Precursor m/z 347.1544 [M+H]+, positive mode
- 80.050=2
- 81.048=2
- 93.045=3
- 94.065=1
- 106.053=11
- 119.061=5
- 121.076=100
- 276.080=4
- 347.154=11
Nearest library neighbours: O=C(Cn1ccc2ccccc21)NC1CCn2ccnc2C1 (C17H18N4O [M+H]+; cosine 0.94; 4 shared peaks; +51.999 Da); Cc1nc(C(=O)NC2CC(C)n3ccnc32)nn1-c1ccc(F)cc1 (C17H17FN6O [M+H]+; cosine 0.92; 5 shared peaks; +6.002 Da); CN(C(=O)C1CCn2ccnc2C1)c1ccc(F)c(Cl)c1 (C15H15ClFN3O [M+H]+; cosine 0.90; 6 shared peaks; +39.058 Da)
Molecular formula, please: C17H22N4O2S
Exercise: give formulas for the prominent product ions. 276.080 C13H14N3O2S+, 121.076 C7H9N2+, 119.061 C7H7N2+, 106.053 C6H6N2+, 93.045 C5H5N2+
Neutral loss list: C4H9N (pyrrolidine) to 276.080
Report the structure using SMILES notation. O=S(=O)(c1cccc(NCc2nccn2C2CC2)c1)N1CCCC1
MS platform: Bruker timsTOF Pro 2
CE: stepped 20/40/60 eV
CCS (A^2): 181.2
